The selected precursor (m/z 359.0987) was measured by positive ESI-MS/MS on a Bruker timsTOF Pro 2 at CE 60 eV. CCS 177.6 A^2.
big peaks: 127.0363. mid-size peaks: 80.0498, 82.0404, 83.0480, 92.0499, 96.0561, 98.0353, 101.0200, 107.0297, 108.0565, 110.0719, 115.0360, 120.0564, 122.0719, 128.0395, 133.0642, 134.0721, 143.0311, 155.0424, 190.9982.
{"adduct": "[M+H]+", "neutral_mass": "358.0911", "formula": "C14H16F2N4O3S", "name": "2,3-difluoro-4-methyl-N-{[(2R,5S)-5-(1H-1,2,4-triazol-5-yl)oxolan-2-yl]methyl}benzene-1-sulfonamide", "smiles": "Cc1ccc(S(=O)(=O)NCC2CCC(c3ncn[nH]3)O2)c(F)c1F"}
